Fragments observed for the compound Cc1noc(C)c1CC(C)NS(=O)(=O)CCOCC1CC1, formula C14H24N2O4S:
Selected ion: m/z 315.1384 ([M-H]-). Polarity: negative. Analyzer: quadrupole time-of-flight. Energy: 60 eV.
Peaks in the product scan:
SMALL PEAKS (≤ 5 %) at m/z 108.0112 [C2H6NO2S-] 132.0148 178.0555 [C6H12NO3S-].
MID-SIZE PEAKS (5–30 %) at m/z 61.9714 [NOS-] 69.0344 [C4H5O-] 78.9738 [HNO2S-] 90.9858 [C2H3O2S-] 92.0503 [C6H6N-] 95.0380 [C5H5NO-] 105.9962 [C2H4NO2S-] 108.0437 [C6H6NO-] 110.0632.
BIG PEAKS (> 30 %) at m/z 63.9630 [O2S-] 64.9708 [HO2S-] 77.9790 [CH2O2S-] 79.9820 [H2NO2S-].
CCS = 177.5
